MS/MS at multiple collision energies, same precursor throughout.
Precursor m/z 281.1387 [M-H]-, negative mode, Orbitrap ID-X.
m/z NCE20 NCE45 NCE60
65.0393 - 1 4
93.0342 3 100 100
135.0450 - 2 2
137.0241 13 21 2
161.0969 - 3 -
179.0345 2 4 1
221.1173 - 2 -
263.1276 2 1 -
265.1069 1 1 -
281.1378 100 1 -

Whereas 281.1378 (C15H21O5-) is the most intense fragment under gentle conditions, 93.0342 (C6H5O-) prevails under harsh ones.
1. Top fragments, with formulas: 137.0241 C7H5O3-, 93.0342 C6H5O-
2. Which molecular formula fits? C15H22O5
3. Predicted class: Prenol lipids / Sesquiterpenoids
4. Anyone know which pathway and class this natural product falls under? Terpenoids; Sesquiterpenoids
5. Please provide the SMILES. CC(C)(O)CCCC(C)(O)c1ccc(C(=O)O)cc1O
6. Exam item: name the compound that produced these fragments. Hydroxysydonic acid
7. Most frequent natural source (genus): Aspergillus
